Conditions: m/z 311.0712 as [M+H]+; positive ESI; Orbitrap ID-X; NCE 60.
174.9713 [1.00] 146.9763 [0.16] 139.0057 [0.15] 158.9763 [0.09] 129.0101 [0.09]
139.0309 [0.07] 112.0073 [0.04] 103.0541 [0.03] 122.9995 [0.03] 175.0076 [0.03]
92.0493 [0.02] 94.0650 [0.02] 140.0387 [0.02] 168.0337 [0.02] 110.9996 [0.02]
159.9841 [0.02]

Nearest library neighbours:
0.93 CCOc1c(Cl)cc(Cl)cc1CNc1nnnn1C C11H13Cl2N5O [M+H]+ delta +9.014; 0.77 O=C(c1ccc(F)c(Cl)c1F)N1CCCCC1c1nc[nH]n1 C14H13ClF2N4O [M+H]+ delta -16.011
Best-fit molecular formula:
C15H16Cl2N2O
Formula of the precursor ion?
C15H17Cl2N2O+
Major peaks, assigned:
174.9713 C7H5Cl2O+; 158.9763 C7H5Cl2+; 146.9763 C6H5Cl2+; 139.0309 C8H8Cl+
2D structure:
CCOc1c(Cl)cc(Cl)cc1CNCc1cccnc1
